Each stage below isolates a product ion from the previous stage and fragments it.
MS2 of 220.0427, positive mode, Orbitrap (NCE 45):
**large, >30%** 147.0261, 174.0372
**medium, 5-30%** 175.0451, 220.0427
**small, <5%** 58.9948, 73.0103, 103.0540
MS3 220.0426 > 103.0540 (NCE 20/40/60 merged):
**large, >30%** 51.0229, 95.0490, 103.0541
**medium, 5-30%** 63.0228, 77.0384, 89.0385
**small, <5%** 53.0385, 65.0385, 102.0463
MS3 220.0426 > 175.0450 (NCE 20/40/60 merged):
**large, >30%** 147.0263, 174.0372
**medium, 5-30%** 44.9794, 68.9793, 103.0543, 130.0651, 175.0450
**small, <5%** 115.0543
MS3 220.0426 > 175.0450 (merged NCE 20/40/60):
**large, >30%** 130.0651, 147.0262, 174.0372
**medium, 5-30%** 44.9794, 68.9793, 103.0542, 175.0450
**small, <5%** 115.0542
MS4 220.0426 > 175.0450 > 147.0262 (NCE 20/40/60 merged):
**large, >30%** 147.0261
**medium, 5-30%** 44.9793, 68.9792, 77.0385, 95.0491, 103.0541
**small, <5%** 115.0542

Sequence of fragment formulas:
C11H10NO2S+ -(CHO2)-> C10H9NS+ -(CH2N)-> C9H7S+
adduct	[M+H]+
formula	C11H9NO2S
smiles	O=C(O)Cc1scnc1-c1ccccc1
